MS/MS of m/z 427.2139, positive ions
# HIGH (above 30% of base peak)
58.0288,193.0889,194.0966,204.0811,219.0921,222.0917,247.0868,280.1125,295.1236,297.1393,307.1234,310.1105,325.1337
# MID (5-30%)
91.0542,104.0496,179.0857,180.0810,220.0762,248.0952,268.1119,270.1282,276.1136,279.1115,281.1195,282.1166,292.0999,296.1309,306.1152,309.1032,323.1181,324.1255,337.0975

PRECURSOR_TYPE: [M+H]+
Which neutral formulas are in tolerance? C20H32Cl2N6 (+0.2 ppm), C26H26N4O2 (+2.5 ppm), C21H32FN2O4P (-4.1 ppm); 57 CHNOPSFCl formulas within 5 ppm
From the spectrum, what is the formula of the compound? C26H26N4O2
Can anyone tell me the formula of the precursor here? C26H27N4O2+
Identify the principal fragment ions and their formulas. 325.1337 C22H17N2O+, 310.1105 C21H14N2O+, 219.0921 C15H11N2+, 194.0966 C14H12N+, 58.0288 C2H4NO+
Compound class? Indolecarboxylic acids and derivatives
Substructures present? amide, tertiary amine, benzene ring, indole
Putative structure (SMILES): CNC(=O)c1ccc2c(C(=Nc3cccc(CN(C)C)c3)c3ccccc3)c(O)[nH]c2c1
Q: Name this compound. MEK inhibitor
MS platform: Orbitrap ID-X
Collision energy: 60% (normalized)
